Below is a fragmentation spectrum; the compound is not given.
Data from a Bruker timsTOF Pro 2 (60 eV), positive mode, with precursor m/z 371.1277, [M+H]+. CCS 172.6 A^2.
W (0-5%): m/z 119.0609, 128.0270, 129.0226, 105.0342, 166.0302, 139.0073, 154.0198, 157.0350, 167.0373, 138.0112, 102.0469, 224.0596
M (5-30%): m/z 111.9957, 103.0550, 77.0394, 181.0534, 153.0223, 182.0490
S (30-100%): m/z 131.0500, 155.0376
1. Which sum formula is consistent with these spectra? C19H19ClN4O2
2. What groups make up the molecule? aniline nitrogen; urea; benzene ring; pyridine; piperazine; furan; aryl chloride
3. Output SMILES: O=C(NCc1cc2ccccc2o1)N1CCN(c2ccc(Cl)cn2)CC1
